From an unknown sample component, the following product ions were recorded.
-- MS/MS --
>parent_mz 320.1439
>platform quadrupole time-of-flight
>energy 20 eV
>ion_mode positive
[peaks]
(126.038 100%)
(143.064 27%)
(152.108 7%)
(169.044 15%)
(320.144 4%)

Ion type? [M+H]+. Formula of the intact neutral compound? C16H21N3O2S. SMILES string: Cc1nc(C(C)NC(=O)NCCOc2ccccc2C)cs1. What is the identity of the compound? 3-[1-(2-methyl-1,3-thiazol-4-yl)ethyl]-1-[2-(2-methylphenoxy)ethyl]urea.
